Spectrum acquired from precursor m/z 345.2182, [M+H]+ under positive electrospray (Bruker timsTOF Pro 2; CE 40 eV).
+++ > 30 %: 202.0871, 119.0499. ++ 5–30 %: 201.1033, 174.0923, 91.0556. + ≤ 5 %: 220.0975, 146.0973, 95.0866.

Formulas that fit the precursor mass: C20H28N2O3 (+2.7 ppm), C14H29N6O2P (+5.7 ppm), C18H27F3N2O (+9.8 ppm); 27 CHNOPSFCl formulas within 10 ppm
Neutral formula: C20H28N2O3
Best-matching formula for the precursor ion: C20H29N2O3+
Which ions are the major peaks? 202.0871 C12H12NO2+, 174.0923 C11H12NO+, 119.0499 C8H7O+
Deduced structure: COCCC1(CNC(=O)c2cccc(CN3CCCC3=O)c2)CCC1
Substance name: N-{[1-(2-methoxyethyl)cyclobutyl]methyl}-3-[(2-oxopyrrolidin-1-yl)methyl]benzamide
